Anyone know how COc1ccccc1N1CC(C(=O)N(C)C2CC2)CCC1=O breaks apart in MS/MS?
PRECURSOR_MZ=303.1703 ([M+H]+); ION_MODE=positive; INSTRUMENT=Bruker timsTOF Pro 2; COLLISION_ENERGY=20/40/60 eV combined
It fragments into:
mz,intensity
72.081,2
77.038,3
91.055,2
93.058,4
106.065,3
108.081,2
120.045,45
121.053,46
136.076,100
140.108,2
168.102,12
303.171,29
